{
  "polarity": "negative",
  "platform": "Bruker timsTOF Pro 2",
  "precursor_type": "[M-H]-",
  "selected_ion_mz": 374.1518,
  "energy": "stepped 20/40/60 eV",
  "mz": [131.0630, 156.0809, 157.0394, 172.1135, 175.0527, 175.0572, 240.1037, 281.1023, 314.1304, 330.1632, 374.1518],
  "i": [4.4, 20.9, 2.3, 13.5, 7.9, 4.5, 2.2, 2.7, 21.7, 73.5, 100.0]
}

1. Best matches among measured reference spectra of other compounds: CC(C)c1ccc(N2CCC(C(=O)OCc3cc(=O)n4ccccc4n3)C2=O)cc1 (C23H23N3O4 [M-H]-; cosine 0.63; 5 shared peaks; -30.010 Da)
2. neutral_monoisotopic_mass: 375.1583
3. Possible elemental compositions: C22H21N3O3 (+2.1 ppm), C18H17N9O (+9.3 ppm), C19H31Cl2NS (+9.7 ppm), C16H26FN3O4S (-9.9 ppm); 86 CHNOPSFCl formulas within 10 ppm
4. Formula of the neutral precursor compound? C22H21N3O3
5. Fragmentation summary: 330.1632 C21H20N3O-; 314.1304 C20H16N3O-; 175.0527 C9H7N2O2-; 172.1135 C12H14N-; 156.0809 C11H10N-
6. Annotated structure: CC(C)(C)c1ccc2cc(C(=O)OCc3cc(=O)n4ccccc4n3)[nH]c2c1
